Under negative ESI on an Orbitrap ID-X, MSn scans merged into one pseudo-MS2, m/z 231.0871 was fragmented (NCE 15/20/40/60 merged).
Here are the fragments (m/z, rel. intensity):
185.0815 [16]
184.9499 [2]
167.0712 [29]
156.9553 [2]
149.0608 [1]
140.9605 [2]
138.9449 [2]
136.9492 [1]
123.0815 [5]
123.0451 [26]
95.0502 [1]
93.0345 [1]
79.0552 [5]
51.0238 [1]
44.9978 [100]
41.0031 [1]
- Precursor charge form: [M+HCOO]-
- Proposed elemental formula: C9H14O4
- Assigned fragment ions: 185.0815 C9H13O4-; 167.0712 C9H11O3-; 123.0815 C8H11O-; 123.0451 C7H7O2-; 44.9978 CHO2-
- Top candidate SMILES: CC(O)CC1=CC(C(C)O)OC1=O
